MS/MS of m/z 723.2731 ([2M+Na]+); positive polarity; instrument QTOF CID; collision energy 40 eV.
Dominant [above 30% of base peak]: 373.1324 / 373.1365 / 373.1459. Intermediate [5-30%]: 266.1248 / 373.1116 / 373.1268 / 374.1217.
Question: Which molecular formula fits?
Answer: C21H19FN2O2
Question: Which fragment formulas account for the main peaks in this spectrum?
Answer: 373.1324 C21H19FN2NaO2+
